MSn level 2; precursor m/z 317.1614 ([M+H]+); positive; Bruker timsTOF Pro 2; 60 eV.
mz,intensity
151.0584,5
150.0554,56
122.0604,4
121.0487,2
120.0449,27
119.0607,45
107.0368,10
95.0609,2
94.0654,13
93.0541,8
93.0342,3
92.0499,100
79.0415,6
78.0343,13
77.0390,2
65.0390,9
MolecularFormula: C16H20N4O3. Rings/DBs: 9. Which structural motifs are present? amide; methoxy; pyridine; pyrrolidine; imidazole. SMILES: n1cc[nH]c1C1CC(OC)CN1C(=O)c1ccc(C)nc1OC.
